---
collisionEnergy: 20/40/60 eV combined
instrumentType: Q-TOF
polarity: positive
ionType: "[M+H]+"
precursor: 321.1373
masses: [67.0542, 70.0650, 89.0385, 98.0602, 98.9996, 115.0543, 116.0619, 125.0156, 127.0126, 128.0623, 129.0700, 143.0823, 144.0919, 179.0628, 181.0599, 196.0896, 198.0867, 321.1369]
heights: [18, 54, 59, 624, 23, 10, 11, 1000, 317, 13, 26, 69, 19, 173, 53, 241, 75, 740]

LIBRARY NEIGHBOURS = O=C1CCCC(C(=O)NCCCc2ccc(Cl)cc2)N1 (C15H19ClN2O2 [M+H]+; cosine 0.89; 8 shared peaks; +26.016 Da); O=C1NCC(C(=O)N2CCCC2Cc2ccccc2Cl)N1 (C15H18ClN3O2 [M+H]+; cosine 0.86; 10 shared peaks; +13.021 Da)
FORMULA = C17H21ClN2O2
SMILES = C1(CNC(=O)C2CCCC(=O)N2)(c2ccc(Cl)cc2)CCC1
